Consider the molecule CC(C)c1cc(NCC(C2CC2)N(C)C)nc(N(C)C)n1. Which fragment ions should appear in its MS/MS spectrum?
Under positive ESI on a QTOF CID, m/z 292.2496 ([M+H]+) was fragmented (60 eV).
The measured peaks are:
Mid-size peaks, 5–30 %	71.0604 71.0728 [C4H9N+] 80.0366 98.0969 [C6H12N+] 148.0873 [C8H10N3+] 162.1032 [C9H12N3+] 163.0995 [C8H11N4+] 191.1292 [C10H15N4+] 217.1439 [C12H17N4+]
Big peaks, > 30 %	82.0649 [C5H8N+] 95.0606 150.1019 [C8H12N3+] 151.1001 165.1138 [C8H13N4+] 179.1290 [C9H15N4+] 231.1600 [C13H19N4+]
Ion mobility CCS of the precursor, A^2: 181.0
